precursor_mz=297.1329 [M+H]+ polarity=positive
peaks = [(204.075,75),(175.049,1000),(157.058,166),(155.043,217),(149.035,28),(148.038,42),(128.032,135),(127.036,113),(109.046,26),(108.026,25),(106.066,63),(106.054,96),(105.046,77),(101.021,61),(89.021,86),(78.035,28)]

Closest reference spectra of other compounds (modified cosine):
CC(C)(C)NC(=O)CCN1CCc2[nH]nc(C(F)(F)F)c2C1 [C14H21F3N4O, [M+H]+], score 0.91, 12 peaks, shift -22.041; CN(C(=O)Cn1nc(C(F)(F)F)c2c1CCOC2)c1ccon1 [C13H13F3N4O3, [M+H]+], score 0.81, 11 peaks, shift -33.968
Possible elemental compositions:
C14H15F3N4 (+2.5 ppm), C16H21FO2S (+3.4 ppm), C8H17F5N4O2 (-5.2 ppm), C11H16N6O4 (+7.8 ppm); 30 CHNOPSFCl formulas within 10 ppm
Proposed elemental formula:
C14H15F3N4
Fragmentation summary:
175.049 C7H6F3N2+, 157.058 C7H7F2N2+, 155.043 C7H5F2N2+
Structure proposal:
FC(F)(F)c1n[nH]c2c1CN(CCc1ccccn1)CC2
MS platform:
Bruker timsTOF Pro 2
Which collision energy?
60 eV
Collision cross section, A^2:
163.5
